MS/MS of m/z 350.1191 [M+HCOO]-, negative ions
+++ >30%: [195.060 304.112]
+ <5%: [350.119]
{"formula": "C15H19N3O2S", "precursor_ion": "C16H20N3O4S-", "fragments": "304.112 C15H18N3O2S-; 195.060 C9H11N2OS-", "smiles": "CSc1ccc(CNC(=O)NCc2c(C)noc2C)cc1", "name": "3-[(3,5-dimethyl-1,2-oxazol-4-yl)methyl]-1-{[4-(methylsulfanyl)phenyl]methyl}urea", "instrument": "Bruker timsTOF Pro 2", "collision_energy": "20 eV", "ccs": "253.7"}
